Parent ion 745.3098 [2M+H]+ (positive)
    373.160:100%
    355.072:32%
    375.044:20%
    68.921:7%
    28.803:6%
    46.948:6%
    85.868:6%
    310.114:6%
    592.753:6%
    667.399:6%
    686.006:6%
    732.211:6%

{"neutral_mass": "372.1508", "formula": "C20H24N2O3S", "instrument": "Bruker timsTOF Pro 2", "collision_energy": "20 eV", "ccs": "246.0"}
